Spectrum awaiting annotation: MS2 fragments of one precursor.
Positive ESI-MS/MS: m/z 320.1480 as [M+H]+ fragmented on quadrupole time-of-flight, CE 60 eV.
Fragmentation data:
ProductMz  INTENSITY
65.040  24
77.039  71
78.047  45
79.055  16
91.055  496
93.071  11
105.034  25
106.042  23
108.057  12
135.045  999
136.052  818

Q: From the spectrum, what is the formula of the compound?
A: C15H20F3NO3
Q: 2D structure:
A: COc1cccc(CN2CCC(O)(C(F)(F)F)CC2)c1OC
